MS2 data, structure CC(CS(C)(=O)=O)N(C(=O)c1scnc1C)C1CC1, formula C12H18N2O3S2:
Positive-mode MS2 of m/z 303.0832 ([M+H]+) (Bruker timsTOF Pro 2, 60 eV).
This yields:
m/z 126.002, Int. 100 C5H4NOS+
m/z 98.007, Int. 83 C4H4NS+
m/z 113.030, Int. 58 C5H7NS+
m/z 126.038, Int. 43
m/z 112.023, Int. 43 C5H6NS+
m/z 70.997, Int. 41
m/z 140.054, Int. 37
m/z 99.015, Int. 35 C4H5NS+
m/z 100.023, Int. 31 C4H6NS+
m/z 167.028, Int. 21 C7H7N2OS+
m/z 77.040, Int. 12 C6H5+
m/z 120.081, Int. 12
CCS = 163.7
